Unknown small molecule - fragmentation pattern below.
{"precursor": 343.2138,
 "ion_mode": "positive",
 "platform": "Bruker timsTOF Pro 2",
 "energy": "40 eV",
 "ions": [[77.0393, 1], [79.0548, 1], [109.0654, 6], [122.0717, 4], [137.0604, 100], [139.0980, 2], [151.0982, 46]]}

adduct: [M+H]+
formula: C19H26N4O2
smiles: COc1ccc(CNc2nccc(N(C)C)n2)c(OC2CCCC2)c1
